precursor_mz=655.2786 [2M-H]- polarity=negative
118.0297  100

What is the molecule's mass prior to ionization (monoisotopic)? 328.1423
Proposed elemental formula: C18H20N2O4
Which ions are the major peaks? 118.0297 C7H4NO-
SMILES: N#Cc1ccc(OCC(=O)N2C(C(=O)O)CC3CCCCC32)cc1
Known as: 1-[2-(4-cyanophenoxy)acetyl]-octahydro-1H-indole-2-carboxylic acid
MS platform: Bruker timsTOF Pro 2
CE: 60 eV
Collision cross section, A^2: 257.2
